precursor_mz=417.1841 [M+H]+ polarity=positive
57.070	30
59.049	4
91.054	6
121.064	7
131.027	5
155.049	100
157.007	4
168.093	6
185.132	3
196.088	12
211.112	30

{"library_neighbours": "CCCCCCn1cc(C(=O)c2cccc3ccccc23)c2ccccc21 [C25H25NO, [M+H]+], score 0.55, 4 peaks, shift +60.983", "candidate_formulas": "C22H28N2O4S (-0.4 ppm), C13H30FN6O4PS (-0.6 ppm), C19H26F6O3 (-4.3 ppm), C21H33ClO4S (-4.8 ppm); 75 CHNOPSFCl formulas within 5 ppm", "formula": "C22H28N2O4S", "smiles": "COCCOC(=O)C1=C(C)N=C2SC(C)C(=O)N2C1c1ccc(C(C)(C)C)cc1", "instrument": "Orbitrap ID-X", "collision_energy": "NCE 60"}
